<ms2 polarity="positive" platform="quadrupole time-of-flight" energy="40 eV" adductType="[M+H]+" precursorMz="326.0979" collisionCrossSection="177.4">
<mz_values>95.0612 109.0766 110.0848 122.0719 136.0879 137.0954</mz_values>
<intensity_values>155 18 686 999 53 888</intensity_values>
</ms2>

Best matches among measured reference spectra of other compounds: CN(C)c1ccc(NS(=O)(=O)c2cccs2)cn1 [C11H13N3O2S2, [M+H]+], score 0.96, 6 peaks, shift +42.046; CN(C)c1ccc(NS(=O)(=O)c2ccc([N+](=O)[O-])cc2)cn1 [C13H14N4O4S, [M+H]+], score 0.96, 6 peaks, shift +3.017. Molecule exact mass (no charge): 325.0896. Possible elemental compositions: C19H13F2NO2 (-2.5 ppm), C14H16FN3O3S (+3.0 ppm), C12H13F2N7S (-4.6 ppm), C12H18F2NO5P (+4.8 ppm), C15H9F2N7 (+5.8 ppm); 67 CHNOPSFCl formulas within 10 ppm. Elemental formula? C14H16FN3O3S. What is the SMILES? COc1cc(S(=O)(=O)Nc2ccc(N(C)C)nc2)ccc1F.
